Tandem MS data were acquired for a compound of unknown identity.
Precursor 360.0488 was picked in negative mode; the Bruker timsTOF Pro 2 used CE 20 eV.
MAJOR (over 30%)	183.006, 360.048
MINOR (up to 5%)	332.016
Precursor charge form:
[M-H]-
Calculate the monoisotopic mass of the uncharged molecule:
361.0555
Give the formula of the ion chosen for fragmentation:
C16H14N3O3S2-
Determine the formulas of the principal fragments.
183.006 C7H7N2S2-
What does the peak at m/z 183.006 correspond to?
C7H7N2S2-
The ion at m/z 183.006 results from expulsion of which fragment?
C9H7NO3
Neutral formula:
C16H15N3O3S2
Unsaturation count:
11
Substructure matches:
amide; benzene ring; thiophene; thiazole
Elucidated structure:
CN(C)c1nc2sc(C(=O)Nc3ccc4c(c3)OCCO4)cc2s1
